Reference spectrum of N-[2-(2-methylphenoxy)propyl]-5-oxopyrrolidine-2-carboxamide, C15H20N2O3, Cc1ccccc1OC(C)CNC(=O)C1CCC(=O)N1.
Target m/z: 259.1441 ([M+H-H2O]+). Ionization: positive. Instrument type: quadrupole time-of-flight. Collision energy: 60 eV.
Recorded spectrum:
103.055:100[C8H7+] 114.092:61[C6H12NO+] 77.039:54[C6H5+] 105.034:34[C7H5O+] 84.081:13[C5H10N+] 96.081:13[C6H10N+] 86.061:4[C4H8NO+] 102.047:3[C8H6+]
CCS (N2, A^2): 165.3
